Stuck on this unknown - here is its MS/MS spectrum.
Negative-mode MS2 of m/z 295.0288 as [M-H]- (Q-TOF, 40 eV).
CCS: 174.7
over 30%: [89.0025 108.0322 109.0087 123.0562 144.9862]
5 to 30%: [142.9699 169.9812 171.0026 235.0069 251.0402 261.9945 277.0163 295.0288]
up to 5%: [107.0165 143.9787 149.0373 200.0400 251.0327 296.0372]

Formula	C13H10ClFN2O3
Smiles	Cn1cccc(NC(=O)c2cc(F)cc(Cl)c2O)c1=O
